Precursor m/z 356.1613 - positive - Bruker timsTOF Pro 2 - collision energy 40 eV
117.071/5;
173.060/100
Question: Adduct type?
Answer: [M+H]+
Question: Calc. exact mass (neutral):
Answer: 355.1532
Question: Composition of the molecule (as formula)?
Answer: C19H21N3O4
Question: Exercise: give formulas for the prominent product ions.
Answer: 173.060 C11H9O2+; 117.071 C9H9+
Question: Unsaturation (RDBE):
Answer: 11
Question: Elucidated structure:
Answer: COC1CC(c2nnc(C)o2)N(C(=O)c2cc3cc(C)c(C)cc3o2)C1
